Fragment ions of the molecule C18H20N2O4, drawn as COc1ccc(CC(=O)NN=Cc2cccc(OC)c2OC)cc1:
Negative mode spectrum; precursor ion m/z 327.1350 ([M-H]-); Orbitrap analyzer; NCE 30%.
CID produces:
132.0322 247
136.0523 67 C8H8O2-
147.0557 999 C8H7N2O-
148.0397 238 C8H6NO2-
159.0186 95
179.0817 123 C9H11N2O2-
